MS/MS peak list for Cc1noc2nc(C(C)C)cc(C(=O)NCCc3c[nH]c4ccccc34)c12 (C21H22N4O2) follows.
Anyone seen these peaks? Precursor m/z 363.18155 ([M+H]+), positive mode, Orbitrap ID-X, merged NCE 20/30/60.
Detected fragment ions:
big peaks [> 30 %]: 144.08050, 220.10820
mid-size peaks [5–30 %]: 117.06943, 143.07257, 204.07631, 205.08409, 363.18190
small peaks [≤ 5 %]: 115.05378, 145.06429, 155.05984, 176.08148, 190.06070
